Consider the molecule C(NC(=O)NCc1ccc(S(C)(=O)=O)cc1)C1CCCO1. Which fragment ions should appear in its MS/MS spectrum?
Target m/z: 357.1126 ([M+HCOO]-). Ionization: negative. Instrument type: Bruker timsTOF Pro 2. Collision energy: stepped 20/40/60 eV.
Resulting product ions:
78.988 12 "CH3O2S-"; 210.019 76; 210.026 92; 311.109 100 "C14H19N2O4S-"
